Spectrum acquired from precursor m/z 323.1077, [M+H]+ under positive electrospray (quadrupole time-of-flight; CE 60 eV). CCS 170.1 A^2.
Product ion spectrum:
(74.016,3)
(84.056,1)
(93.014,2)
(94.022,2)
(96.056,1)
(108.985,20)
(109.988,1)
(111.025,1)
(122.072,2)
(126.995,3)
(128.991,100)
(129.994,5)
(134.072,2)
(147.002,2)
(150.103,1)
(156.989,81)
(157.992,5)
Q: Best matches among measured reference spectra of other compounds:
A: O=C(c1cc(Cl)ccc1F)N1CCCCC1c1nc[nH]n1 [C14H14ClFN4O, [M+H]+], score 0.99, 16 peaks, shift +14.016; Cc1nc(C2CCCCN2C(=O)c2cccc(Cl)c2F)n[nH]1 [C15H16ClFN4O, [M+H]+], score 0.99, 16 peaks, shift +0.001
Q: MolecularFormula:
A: C15H16ClFN4O
Q: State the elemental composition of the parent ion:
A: C15H17ClFN4O+
Q: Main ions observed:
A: 128.991 C6H3ClF+
Q: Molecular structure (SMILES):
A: Cc1nc(C2CCCCN2C(=O)c2cccc(F)c2Cl)n[nH]1
